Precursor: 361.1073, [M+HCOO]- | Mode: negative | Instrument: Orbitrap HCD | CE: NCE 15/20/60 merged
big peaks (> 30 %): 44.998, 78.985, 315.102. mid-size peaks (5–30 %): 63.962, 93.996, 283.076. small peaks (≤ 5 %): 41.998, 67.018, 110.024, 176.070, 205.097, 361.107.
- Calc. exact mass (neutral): 316.1093
- What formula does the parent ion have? C14H21N2O7S-
- MS2 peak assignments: 315.102 C13H19N2O5S-, 283.076 C12H15N2O4S-, 63.962 O2S-
- Annotation, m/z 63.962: O2S-
- Which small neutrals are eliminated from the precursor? CH2O2 (formic acid from the adduct) to 315.102
- Empirical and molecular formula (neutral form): C13H20N2O5S
- Count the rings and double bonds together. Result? 5
- What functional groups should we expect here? amide, methoxy, sulfonamide, piperidine, furan
- Output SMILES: COC1(CNC(=O)c2ccoc2)CCN(S(C)(=O)=O)CC1
